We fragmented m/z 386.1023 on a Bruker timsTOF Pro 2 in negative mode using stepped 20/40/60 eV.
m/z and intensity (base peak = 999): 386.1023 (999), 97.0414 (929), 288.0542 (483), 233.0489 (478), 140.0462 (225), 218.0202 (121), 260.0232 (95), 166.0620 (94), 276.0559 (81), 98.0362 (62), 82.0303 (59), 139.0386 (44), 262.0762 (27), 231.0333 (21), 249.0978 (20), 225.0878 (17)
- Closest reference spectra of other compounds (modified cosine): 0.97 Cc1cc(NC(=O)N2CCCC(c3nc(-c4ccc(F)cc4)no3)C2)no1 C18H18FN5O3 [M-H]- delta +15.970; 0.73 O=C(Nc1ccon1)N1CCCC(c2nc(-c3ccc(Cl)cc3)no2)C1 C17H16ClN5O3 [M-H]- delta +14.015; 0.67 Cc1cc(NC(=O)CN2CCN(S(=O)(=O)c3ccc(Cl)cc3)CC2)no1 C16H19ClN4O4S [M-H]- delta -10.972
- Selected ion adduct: [M-H]-
- Mass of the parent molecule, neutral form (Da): 387.1098
- Which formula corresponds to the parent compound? C18H18ClN5O3
- Double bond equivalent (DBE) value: 12
- In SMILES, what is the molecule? Cc1cc(NC(=O)N2CCCC(c3nc(-c4ccc(Cl)cc4)no3)C2)no1
